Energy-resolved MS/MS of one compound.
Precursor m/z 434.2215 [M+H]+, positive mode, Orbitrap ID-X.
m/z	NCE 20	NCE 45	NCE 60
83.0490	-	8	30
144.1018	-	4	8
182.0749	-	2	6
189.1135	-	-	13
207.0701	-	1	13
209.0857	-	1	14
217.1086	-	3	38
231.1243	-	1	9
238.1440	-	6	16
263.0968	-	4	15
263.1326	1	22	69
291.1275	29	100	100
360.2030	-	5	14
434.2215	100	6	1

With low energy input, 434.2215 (C21H32N5O3S+) is the prominent product ion; with high energy input, 291.1275 (C14H19N4OS+) is.
Can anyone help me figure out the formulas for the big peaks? 360.2030 C18H26N5O3+; 291.1275 C14H19N4OS+; 263.1326 C13H19N4S+; 263.0968 C12H15N4OS+; 238.1440 C13H20NO3+; 217.1086 C11H13N4O+; 209.0857 C9H13N4S+; 207.0701 C9H11N4S+. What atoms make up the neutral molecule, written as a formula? C21H31N5O3S. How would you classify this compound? Organoheterocyclic compounds / Azaspirodecane derivatives. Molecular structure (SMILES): C1CN(C(=O)C2CCN(c3cnc(N4CCSCC4)nc3)CC2)CCC12OCCO2. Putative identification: 8-{1-[2-(THIOMORPHOLIN-4-YL)PYRIMIDIN-5-YL]PIPERIDINE-4-CARBONYL}-1,4-DIOXA-8-AZASPIRO[4.5]DECANE.
